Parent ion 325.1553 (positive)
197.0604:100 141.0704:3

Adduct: [M+H]+
Candidate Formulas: C19H20N2O3 (+1.9 ppm), C18H25ClO3 (-3.7 ppm), C15H26ClFO4 (-7.2 ppm); 42 CHNOPSFCl formulas within 10 ppm
Formula: C19H20N2O3
Fragments: 197.0604 C13H9O2+; 141.0704 C11H9+
Rdbe: 11
Smiles: NC(=O)CC1CCN(C(=O)c2ccccc2Oc2ccccc2)C1
Instrument: Bruker timsTOF Pro 2
Collision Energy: 40 eV
Ccs: 176.2
